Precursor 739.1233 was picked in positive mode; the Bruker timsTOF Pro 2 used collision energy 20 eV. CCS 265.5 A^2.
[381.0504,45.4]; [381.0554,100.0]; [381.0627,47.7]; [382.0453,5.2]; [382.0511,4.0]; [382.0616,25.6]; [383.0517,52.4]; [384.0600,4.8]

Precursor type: [2M+Na]+
Neutral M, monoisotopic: 358.0655
Determine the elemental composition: C17H15ClN4OS
